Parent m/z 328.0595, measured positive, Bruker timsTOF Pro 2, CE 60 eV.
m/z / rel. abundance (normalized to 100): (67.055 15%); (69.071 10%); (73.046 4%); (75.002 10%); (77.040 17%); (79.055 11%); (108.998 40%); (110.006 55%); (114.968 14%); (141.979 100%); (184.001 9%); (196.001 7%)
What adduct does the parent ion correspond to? [M+H]+. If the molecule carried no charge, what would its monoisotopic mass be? 327.0511. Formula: C13H14FN3O2S2. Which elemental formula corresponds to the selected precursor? C13H15FN3O2S2+. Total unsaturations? 8. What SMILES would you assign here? O=C(Nc1nc(-c2cccs2)ns1)C1(CF)CCOCC1. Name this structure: 4-(fluoromethyl)-N-[3-(thiophen-2-yl)-1,2,4-thiadiazol-5-yl]oxane-4-carboxamide.
